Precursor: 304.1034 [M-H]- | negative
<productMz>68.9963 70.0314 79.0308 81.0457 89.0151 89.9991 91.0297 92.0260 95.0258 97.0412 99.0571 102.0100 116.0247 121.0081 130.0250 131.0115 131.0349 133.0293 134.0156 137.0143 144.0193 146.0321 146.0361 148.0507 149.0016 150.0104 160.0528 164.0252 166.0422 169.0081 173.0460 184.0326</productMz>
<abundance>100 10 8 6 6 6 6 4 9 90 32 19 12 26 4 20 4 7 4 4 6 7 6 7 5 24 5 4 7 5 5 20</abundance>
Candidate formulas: C14H16FN5S (-1.2 ppm), C11H14F3N5O2 (+2.4 ppm), C13H20FNO4S (+3.2 ppm); 34 CHNOPSFCl formulas within 10 ppm. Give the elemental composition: C11H14F3N5O2. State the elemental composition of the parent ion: C11H13F3N5O2-. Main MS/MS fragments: 99.0571 C4H7N2O-, 97.0412 C4H5N2O-, 68.9963 CF3-. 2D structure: Cn1cc(C(NC(=O)N2CCNC(=O)C2)C(F)(F)F)cn1. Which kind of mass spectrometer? Bruker timsTOF Pro 2. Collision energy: 60 eV.
